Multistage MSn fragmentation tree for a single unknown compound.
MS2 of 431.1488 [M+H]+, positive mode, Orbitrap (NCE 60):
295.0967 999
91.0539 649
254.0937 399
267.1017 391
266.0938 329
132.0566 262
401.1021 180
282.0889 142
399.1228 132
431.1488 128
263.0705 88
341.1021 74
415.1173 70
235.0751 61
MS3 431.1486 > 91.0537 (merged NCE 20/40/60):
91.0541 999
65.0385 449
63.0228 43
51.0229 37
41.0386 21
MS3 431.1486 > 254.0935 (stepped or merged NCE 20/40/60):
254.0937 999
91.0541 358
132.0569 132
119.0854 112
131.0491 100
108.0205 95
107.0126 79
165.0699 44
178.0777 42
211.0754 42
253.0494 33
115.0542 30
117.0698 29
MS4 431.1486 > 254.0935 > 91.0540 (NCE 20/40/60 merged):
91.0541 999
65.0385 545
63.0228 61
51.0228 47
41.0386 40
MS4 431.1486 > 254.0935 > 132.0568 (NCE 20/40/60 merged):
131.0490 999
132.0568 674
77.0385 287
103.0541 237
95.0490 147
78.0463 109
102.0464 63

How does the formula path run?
C26H23O6+ -(C19H16O6)-> C7H7+
C26H23O6+ -(C10H9O3)-> C16H14O3+ -(C9H7O3)-> C7H7+
C26H23O6+ -(C10H9O3)-> C16H14O3+ -(C7H6O2)-> C9H8O+
Formula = C26H22O6
Smiles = COc1ccccc1-c1c(C)oc2cc(OCC(=O)OCc3ccccc3)ccc2c1=O
